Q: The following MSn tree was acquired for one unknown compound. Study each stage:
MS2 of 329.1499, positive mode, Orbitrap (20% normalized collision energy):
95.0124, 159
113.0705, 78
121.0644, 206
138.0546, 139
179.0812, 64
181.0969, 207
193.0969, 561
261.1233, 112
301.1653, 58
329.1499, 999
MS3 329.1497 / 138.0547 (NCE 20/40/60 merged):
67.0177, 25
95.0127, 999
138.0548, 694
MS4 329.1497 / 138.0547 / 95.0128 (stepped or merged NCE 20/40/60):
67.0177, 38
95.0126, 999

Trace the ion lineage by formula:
C18H21N2O4+, minus C11H13NO2 gives C7H8NO2+, minus C2H5N gives C5H3O2+
Adduct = [M+H]+
Formula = C18H20N2O4
Smiles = Cc1ccccc1OCC(=O)N1CCN(C(=O)c2ccco2)CC1
